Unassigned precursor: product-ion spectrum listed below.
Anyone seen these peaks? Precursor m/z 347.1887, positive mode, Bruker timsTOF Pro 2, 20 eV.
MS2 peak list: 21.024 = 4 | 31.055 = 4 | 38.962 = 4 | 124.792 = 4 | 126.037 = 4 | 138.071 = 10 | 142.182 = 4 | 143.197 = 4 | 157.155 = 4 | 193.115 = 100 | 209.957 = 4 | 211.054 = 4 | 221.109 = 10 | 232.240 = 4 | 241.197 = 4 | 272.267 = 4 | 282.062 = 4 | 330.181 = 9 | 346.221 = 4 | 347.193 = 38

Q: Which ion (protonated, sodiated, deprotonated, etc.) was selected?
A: [M+H]+
Q: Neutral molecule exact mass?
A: 346.1805
Q: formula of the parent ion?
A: C18H24FN4O2+
Q: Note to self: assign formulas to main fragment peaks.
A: 193.115 C11H14FN2+; 138.071 C8H9FN+; 31.055 C2H7+
Q: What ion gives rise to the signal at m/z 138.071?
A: C8H9FN+
Q: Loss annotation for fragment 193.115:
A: C7H10N2O2
Q: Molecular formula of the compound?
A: C18H23FN4O2
Q: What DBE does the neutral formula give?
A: 9
Q: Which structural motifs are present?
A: tertiary amine; aniline nitrogen; benzene ring; piperazine; aryl fluoride
Q: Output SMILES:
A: Fc1ccccc1N1CCN(Cc2nnc(C3CCCOC3)o2)CC1
